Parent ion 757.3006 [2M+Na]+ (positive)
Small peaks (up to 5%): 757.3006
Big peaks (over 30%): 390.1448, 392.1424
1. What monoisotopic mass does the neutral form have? 367.1550
2. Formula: C19H26ClNO4
3. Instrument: Bruker timsTOF Pro 2
4. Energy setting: stepped 20/40/60 eV
5. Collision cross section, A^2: 279.0
